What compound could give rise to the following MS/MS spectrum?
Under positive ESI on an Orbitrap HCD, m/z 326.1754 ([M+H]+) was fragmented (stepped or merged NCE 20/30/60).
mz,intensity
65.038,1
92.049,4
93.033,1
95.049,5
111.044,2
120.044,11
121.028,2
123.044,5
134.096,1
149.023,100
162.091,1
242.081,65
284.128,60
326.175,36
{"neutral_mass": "325.1678", "fragments": "284.128 C17H18NO3+; 242.081 C14H12NO3+; 149.023 C8H5O3+; 120.044 C7H6NO+; 95.049 C6H7O+", "formula": "C20H23NO3", "rdbe": "10", "smiles": "CC(C)c1cccc(C(C)C)c1NC(=O)c1ccc2c(c1)OCO2"}
